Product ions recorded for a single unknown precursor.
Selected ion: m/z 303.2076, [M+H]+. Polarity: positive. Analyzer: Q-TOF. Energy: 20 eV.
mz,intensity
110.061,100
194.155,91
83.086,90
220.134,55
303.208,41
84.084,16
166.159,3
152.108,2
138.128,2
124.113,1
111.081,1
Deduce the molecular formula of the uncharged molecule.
C18H26N2O2
Hydrogen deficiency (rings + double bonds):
7
Functional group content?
amide, pyridine, piperidine
Can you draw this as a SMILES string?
Cc1cnccc1OC1CCN(C(=O)C(C)(C)C2CC2)CC1
